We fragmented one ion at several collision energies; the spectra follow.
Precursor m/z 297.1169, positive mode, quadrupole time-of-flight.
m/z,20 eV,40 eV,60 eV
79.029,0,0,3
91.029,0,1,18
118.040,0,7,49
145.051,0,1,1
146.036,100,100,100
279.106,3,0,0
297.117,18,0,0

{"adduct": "[M+H]+", "fragments": "118.040 C6H4N3+", "formula": "C13H14F2N4O2", "smiles": "O=C(NC1CCCC(F)(F)C1O)c1cnn2cccnc12"}
